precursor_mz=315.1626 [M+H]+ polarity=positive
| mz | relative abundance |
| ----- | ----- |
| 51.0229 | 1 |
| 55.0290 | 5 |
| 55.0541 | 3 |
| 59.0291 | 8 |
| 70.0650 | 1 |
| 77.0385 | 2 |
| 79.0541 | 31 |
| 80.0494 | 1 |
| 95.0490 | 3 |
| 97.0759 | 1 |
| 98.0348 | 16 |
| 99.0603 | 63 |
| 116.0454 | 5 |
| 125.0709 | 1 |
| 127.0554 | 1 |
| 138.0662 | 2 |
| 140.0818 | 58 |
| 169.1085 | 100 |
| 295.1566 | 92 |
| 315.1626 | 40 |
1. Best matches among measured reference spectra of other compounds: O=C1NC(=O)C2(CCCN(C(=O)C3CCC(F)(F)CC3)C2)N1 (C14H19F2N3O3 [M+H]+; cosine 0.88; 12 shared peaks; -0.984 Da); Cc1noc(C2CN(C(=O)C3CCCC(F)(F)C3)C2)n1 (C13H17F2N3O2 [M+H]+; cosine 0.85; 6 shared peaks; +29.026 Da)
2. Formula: C14H20F2N4O2
3. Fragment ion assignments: 295.1566 C14H20FN4O2+, 169.1085 C7H13N4O+, 140.0818 C6H10N3O+, 99.0603 C6H8F+, 79.0541 C6H7+
4. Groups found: amide; piperidine
5. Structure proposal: O=C(C1CCC(F)(F)CC1)N1CCCC(c2nc(=O)[nH][nH]2)C1
6. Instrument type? Orbitrap ID-X, MSn scans merged into one pseudo-MS2
7. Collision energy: merged NCE 15/20/40/60
